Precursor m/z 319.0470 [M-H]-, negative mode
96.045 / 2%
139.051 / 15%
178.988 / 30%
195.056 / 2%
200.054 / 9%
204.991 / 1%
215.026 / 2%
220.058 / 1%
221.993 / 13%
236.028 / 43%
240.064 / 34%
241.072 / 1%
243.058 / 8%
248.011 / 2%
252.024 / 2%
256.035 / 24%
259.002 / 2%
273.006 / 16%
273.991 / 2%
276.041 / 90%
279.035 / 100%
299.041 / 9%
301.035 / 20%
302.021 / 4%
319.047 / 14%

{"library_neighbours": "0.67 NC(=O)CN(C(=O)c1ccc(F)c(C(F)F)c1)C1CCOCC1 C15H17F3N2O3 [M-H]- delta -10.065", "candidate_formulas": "C13H12ClF3N2O2 (+1.1 ppm), C6H12ClF3N8S (-1.1 ppm), C13H17FO4S2 (-3.0 ppm), C14H15F3OS2 (+8.2 ppm), C11H14FN2O6P (-9.6 ppm); 86 CHNOPSFCl formulas within 10 ppm", "formula": "C13H12ClF3N2O2", "precursor_ion": "C13H11ClF3N2O2-", "fragments": "279.035 C13H9ClFN2O2-; 276.041 C12H10ClF3NO-; 240.064 C12H9F3NO-; 236.028 C12H8ClFNO-; 178.988 C7H3ClF3-", "smiles": "NC(=O)C1CCCN1C(=O)c1ccc(Cl)c(C(F)(F)F)c1", "instrument": "Bruker timsTOF Pro 2", "collision_energy": "20/40/60 eV combined", "ccs": "166.2"}
